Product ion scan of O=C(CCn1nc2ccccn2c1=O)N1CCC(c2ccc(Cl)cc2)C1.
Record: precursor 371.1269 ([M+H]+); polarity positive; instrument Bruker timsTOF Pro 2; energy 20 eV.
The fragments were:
medium (5-30%) | 136.051 [C6H6N3O+]
strong (30-100%) | 190.062 [C9H8N3O2+],236.084 [C13H15ClNO+],371.128 [C19H20ClN4O2+]
